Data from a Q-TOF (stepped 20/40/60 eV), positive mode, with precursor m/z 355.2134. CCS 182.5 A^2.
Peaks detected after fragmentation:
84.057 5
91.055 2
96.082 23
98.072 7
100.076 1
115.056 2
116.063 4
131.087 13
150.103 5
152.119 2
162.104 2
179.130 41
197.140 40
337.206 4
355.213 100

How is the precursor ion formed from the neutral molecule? [M+H]+
Monoisotopic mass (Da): 354.2056
Elemental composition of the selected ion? C20H27N4O2+
Major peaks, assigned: 197.140 C9H17N4O+; 179.130 C9H15N4+; 96.082 C6H10N+
Peak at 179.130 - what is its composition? C9H15N4+
Which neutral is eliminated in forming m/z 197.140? C11H10O
Give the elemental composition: C20H26N4O2
Rings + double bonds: 10
Substructures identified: amide, alcohol, benzene ring, piperidine
Report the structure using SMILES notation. Cn1cnnc1CC1(O)CCCN(C(=O)Cc2cccc(C3CC3)c2)C1
